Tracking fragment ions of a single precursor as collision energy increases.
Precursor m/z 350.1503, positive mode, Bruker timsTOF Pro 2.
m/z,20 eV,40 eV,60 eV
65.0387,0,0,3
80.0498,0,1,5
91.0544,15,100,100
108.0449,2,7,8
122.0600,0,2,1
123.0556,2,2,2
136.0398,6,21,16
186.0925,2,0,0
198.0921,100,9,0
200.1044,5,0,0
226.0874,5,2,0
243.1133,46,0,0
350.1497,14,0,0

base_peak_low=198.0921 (C13H12NO+); base_peak_high=91.0544 (C7H7+)
Question: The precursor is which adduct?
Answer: [M+H]+
Question: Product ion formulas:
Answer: 243.1133 C14H15N2O2+, 198.0921 C13H12NO+, 136.0398 C7H6NO2+, 91.0544 C7H7+
Question: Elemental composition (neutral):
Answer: C20H19N3O3
Question: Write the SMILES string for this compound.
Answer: Cc1ccc(C(=O)NCc2cccnc2OCc2ccccc2)c(=O)[nH]1
